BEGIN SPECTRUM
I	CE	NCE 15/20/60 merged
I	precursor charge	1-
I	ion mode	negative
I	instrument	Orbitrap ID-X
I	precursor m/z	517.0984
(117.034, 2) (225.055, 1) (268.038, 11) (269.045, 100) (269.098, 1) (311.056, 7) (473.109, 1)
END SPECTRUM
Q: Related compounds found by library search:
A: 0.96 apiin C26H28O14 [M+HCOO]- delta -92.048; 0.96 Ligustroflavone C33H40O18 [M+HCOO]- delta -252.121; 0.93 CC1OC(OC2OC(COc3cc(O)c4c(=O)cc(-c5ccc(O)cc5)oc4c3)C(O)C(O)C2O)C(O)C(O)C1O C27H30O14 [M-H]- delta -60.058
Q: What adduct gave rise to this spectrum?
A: [M-H]-
Q: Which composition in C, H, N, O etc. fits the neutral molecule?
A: C24H22O13
Q: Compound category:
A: Phenylpropanoids and polyketides / Flavonoids
Q: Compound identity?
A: 6''-Malonylcosmosiin
Q: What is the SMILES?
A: O=C(O)CC(=O)OCC1OC(Oc2cc(O)c3c(=O)cc(-c4ccc(O)cc4)oc3c2)C(O)C(O)C1O
Q: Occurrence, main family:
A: Asteraceae
